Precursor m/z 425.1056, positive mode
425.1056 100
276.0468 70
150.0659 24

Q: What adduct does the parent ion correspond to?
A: [M+H]+
Q: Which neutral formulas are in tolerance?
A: C21H14F2N4O4 (0.0 ppm), C17H18F5N2O3P (+1.9 ppm), C17H23Cl2F5O2 (-2.8 ppm), C13H22Cl2N8O2S (+4.7 ppm); 137 CHNOPSFCl formulas within 5 ppm
Q: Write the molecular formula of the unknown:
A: C21H14F2N4O4
Q: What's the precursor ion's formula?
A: C21H15F2N4O4+
Q: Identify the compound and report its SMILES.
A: COc1ccc(-c2noc(-c3ccc(NC(=O)c4cc(F)cc(F)c4)cc3O)n2)cn1
Q: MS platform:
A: Orbitrap ID-X
Q: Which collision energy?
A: NCE 20%
